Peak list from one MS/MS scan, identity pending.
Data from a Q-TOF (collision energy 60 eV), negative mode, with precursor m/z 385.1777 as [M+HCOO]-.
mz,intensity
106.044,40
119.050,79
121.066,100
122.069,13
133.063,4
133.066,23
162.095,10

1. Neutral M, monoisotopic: 340.1787
2. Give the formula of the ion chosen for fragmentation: C21H25N2O5-
3. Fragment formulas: 133.066 C9H9O-, 121.066 C8H9O-, 119.050 C8H7O-, 106.044 C7H6O-
4. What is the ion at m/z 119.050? C8H7O-
5. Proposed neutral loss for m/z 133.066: C12H16N2O4
6. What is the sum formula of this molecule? C20H24N2O3
7. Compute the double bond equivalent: 10
8. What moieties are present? alcohol, urea, benzene ring
9. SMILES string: CC(NC(=O)NC(CO)Cc1ccccc1)C1COc2ccccc21
